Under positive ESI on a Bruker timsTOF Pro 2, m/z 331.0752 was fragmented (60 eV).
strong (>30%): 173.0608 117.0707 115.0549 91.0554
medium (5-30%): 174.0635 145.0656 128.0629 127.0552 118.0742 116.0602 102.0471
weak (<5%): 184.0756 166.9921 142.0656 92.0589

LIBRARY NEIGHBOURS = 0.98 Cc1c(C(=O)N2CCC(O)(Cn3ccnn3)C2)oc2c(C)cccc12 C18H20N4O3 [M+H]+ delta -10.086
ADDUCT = [M+H]+
FORMULA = C16H14N2O4S
PRECURSOR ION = C16H15N2O4S+
RDBE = 11
SMILES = Cc1c(C(=O)NCc2nc(C(=O)O)cs2)oc2c(C)cccc12
